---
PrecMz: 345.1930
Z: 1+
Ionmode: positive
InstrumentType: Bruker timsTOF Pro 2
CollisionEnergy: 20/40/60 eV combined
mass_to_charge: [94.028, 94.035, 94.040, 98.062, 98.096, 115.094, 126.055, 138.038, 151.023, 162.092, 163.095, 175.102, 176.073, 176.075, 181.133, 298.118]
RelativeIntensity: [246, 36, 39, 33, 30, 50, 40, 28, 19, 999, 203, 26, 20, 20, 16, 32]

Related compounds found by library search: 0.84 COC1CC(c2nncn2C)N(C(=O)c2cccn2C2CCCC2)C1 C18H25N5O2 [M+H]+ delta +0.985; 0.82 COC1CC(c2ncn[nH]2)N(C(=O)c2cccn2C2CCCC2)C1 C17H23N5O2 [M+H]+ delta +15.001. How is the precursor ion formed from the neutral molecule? [M+H]+. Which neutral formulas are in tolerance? C11H30ClN6O2P (+0.2 ppm), C9H26FN8O3P (+2.2 ppm), C18H24N4O3 (+2.6 ppm), C11H21FN10O2 (+7.0 ppm); 42 CHNOPSFCl formulas within 10 ppm. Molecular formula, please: C18H24N4O3. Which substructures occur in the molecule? amide, morpholine. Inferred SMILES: Cc1noc(C2C(C)OCCN2C(=O)c2cccn2C2CCCC2)n1.
